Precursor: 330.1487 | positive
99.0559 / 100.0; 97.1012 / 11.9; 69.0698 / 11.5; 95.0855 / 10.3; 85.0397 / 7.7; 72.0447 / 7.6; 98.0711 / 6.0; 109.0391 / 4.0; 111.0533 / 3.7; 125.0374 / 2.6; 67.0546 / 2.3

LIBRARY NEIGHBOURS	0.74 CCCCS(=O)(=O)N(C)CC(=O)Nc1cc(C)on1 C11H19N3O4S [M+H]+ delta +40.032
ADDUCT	[M+H]+
NEUTRAL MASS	329.1409
FORMULA	C14H23N3O4S
SMILES	Cc1cc(NC(=O)CN(C)S(=O)(=O)CC2CCCCC2)no1
NAME	N-(5-methyl-1,2-oxazol-3-yl)-2-(N-methylcyclohexylmethanesulfonamido)acetamide
INSTRUMENT	Bruker timsTOF Pro 2
COLLISION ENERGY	60 eV
CCS	179.9
